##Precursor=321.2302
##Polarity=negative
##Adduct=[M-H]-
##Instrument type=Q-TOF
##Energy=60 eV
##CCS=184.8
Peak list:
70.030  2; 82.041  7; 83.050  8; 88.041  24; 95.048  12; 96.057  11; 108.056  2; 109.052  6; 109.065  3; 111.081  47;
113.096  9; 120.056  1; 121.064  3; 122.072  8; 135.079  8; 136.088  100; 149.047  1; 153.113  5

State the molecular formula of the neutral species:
C17H30N4O2
Which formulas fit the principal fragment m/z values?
136.088 C7H10N3-, 122.072 C6H8N3-, 113.096 C7H13O-, 111.081 C7H11O-, 96.057 C4H6N3-, 95.048 C6H7O-, 88.041 C3H6NO2-, 83.050 C5H7O-
Anyone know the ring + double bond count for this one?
5
Proposed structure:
Cc1nnc(C(NC(=O)C(C)OC2CCCCCC2)C(C)C)[nH]1
